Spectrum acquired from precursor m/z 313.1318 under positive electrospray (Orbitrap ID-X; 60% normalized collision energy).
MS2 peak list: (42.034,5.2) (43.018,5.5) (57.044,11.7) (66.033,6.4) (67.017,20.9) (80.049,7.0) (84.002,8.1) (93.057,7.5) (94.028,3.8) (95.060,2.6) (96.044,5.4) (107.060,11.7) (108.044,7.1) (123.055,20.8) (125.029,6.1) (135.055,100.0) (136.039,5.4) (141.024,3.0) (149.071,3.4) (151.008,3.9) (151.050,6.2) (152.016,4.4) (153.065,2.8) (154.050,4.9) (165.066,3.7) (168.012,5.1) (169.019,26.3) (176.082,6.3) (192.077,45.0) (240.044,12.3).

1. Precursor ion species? [M+H]+
2. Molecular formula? C13H20N4O3S
3. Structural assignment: CCC(C)NS(=O)(=O)c1c(C)[nH]c(C)c1-c1nnc(C)o1
4. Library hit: N-(BUTAN-2-YL)-2,5-DIMETHYL-4-(5-METHYL-1,3,4-OXADIAZOL-2-YL)-1H-PYRROLE-3-SULFONAMIDE
